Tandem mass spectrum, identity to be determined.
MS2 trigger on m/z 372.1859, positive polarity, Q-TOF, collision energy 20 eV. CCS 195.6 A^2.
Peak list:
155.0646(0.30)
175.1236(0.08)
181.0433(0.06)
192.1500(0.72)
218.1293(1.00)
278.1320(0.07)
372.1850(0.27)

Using [M+H]+, the arithmetic 372.1859 - 1.0073 gives 371.1786 Da for M.
formula_candidates=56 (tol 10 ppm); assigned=C19H25N5OS; error=+1.7 ppm; rdbe=10
Working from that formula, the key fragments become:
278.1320 C14H20N3OS+, loss of C5H6N2
218.1293 C12H16N3O+, loss of C7H10N2S
192.1500 C11H18N3+, loss of C8H8N2OS
181.0433 C8H9N2OS+, loss of C11H17N3
175.1236 C11H15N2+, loss of C8H11N3OS
155.0646 C7H11N2S+, loss of C12H15N3O
Fragment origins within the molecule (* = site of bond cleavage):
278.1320 *C1CCC(NC(=O)Nc2nc3c(s2)CCCC3)CC1
218.1293 *C(=O)NC1CCC(Nc2ccccn2)CC1
192.1500 *NC1CCC(Nc2ccccn2)CC1
181.0433 *C(=O)Nc1nc2c(s1)CCCC2
Our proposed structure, O=C(Nc1nc2c(s1)CCCC2)NC1CCC(Nc2ccccn2)CC1, matches the formula C19H25N5OS.
